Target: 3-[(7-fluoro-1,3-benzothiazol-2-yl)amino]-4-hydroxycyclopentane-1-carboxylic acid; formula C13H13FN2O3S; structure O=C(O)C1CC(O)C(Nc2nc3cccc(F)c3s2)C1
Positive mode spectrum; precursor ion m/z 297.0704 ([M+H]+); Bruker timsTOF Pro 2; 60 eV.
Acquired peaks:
83.030	219
110.040	119
113.994	229
127.002	515
136.044	114
141.004	379
142.012	358
151.997	137
154.013	267
167.992	190
168.016	999
169.023	585
179.008	114
191.021	302
193.023	131
195.003	115
CCS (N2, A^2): 162.2
